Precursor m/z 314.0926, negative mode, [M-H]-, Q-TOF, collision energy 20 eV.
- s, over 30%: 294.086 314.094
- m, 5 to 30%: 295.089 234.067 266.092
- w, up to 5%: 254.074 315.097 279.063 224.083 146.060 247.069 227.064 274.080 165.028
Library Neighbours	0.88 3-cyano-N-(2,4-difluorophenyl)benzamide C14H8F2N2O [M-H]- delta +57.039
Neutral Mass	315.0995
Formula	C14H13F4N3O
Rdbe	8
Smiles	C(F)(F)(F)c1c(NC(=O)CCc2ccccc2F)cnn1C
